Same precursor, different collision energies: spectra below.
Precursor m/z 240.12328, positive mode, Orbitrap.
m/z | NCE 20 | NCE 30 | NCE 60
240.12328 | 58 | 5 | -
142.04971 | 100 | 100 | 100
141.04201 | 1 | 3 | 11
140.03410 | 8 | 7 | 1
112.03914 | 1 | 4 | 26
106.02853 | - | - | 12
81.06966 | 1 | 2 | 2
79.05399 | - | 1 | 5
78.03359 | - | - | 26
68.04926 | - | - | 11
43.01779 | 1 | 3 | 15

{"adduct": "[M+H]+", "fragments": "142.04971 C6H8NO3+, 141.04201 C6H7NO3+, 112.03914 C5H6NO2+, 106.02853 C6H4NO+, 78.03359 C5H4N+, 43.01779 C2H3O+", "formula": "C12H17NO4", "smiles": "Cc1cc2c(c(=O)[nH]1)OC(C(O)CC(C)C)O2", "name": "Dihydroisoflavipucine", "reported_from": "Aspergillus terreus"}
